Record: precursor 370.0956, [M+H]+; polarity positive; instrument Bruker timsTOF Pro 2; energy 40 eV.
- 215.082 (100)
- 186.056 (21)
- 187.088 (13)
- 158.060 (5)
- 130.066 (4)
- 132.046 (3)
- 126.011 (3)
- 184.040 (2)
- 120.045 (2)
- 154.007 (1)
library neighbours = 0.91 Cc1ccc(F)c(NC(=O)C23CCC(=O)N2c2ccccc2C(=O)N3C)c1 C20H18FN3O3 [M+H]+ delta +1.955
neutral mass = 369.0880
candidate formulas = C19H16ClN3O3 (+0.8 ppm), C11H22F3NO5S2 (-2.2 ppm), C10H20F4N3O3PS (-4.3 ppm), C12H13ClFN9O2 (+5.0 ppm), C11H23ClF2NO6P (-9.8 ppm); 126 CHNOPSFCl formulas within 10 ppm
formula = C19H16ClN3O3
precursor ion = C19H17ClN3O3+
fragments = 215.082 C12H11N2O2+; 186.056 C11H8NO2+; 158.060 C10H8NO+; 132.046 C8H6NO+; 130.066 C9H8N+
smiles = CN1C(=O)c2ccccc2N2C(=O)CCC12C(=O)Nc1ccc(Cl)cc1
